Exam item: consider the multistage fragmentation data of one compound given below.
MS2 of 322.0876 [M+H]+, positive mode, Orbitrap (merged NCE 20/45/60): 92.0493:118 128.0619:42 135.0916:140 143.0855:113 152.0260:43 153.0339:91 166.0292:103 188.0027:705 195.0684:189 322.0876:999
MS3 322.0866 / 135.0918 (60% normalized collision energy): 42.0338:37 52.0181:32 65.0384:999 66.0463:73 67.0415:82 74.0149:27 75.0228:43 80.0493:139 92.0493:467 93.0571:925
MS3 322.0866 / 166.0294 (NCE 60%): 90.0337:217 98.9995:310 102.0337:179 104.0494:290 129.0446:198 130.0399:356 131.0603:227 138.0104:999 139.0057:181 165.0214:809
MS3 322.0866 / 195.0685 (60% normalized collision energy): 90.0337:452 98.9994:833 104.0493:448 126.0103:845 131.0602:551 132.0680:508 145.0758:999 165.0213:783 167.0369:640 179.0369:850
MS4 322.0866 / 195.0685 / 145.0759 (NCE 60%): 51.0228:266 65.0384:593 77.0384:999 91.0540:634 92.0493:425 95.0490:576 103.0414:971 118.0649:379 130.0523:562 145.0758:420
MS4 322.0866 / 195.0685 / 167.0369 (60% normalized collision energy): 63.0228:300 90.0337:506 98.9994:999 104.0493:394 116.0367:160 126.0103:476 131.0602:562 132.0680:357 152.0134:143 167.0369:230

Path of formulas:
C16H18Cl2N3+, minus C8H7Cl2N gives C8H11N2+
C16H18Cl2N3+, minus C8H11ClN gives C8H7ClN2+
C16H18Cl2N3+, minus C6H6ClN gives C10H12ClN2+, minus CH3Cl gives C9H9N2+
C16H18Cl2N3+, minus C6H6ClN gives C10H12ClN2+, minus C2H4 gives C8H8ClN2+
FORMULA: C16H17Cl2N3
SMILES: Clc1cccc(N2CCN(Cc3ccncc3)CC2)c1Cl
